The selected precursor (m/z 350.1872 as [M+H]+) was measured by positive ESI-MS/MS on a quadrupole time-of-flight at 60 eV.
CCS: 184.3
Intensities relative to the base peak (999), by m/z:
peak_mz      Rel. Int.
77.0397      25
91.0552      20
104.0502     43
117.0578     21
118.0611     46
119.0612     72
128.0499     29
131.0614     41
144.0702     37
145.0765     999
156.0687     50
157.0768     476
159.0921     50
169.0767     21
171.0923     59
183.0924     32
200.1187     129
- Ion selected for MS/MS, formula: C21H24N3O2+
- Which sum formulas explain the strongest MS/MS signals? 200.1187 C12H14N3+, 171.0923 C11H11N2+, 159.0921 C10H11N2+, 157.0768 C10H9N2+, 156.0687 C10H8N2+, 145.0765 C9H9N2+, 119.0612 C7H7N2+, 104.0502 C7H6N+
- Fragment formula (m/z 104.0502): C7H6N+
- Determine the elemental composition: C21H23N3O2
- How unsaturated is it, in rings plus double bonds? 12
- Please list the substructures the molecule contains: amide; benzene ring; pyridine; piperidine
- Output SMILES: CC(Oc1ccccc1)C(=O)N1CCC(c2c[nH]c3ncccc23)CC1
